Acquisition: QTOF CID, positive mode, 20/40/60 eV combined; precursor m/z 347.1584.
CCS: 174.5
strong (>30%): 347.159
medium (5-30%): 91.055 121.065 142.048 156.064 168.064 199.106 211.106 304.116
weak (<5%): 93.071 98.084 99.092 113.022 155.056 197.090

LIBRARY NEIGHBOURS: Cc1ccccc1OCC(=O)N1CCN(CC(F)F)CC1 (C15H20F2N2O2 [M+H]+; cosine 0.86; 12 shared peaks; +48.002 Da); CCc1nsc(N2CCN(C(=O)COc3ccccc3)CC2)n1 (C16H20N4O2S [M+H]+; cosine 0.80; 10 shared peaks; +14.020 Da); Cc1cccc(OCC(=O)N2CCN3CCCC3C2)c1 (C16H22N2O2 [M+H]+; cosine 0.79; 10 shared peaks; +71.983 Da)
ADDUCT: [M+H]+
NEUTRAL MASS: 346.1504
CANDIDATE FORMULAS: C16H21F3N2O3 (+2.0 ppm), C10H23FN4O8 (+3.3 ppm), C19H26N2S2 (-7.6 ppm); 67 CHNOPSFCl formulas within 10 ppm
FORMULA: C16H21F3N2O3
FRAGMENTS: 304.116 C14H17F3NO3+; 211.106 C8H14F3N2O+; 199.106 C7H14F3N2O+; 197.090 C7H12F3N2O+; 168.064 C6H9F3NO+; 156.064 C5H9F3NO+; 142.048 C4H7F3NO+; 91.055 C7H7+
SMILES: Cc1ccccc1OCC(=O)N1CCN(CC(O)C(F)(F)F)CC1
NAME: 2-(2-methylphenoxy)-1-[4-(3,3,3-trifluoro-2-hydroxypropyl)piperazin-1-yl]ethan-1-one
